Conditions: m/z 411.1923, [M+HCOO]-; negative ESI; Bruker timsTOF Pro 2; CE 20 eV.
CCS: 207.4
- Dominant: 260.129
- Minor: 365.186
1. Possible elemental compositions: C22H26N2O3 (-0.7 ppm), C15H23FN8O2 (+3.5 ppm), C11H26N8O6 (-9.4 ppm); 51 CHNOPSFCl formulas within 10 ppm
2. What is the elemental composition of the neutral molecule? C22H26N2O3
3. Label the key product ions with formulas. 365.186 C22H25N2O3-, 260.129 C15H18NO3-
4. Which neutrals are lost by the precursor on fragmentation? CH2O2 (formic acid from the adduct) to 365.186
5. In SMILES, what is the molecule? CC(C)OCc1ccc(CNC(=O)C2CC(=O)N(c3ccccc3)C2)cc1
6. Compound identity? 5-oxo-1-phenyl-N-({4-[(propan-2-yloxy)methyl]phenyl}methyl)pyrrolidine-3-carboxamide
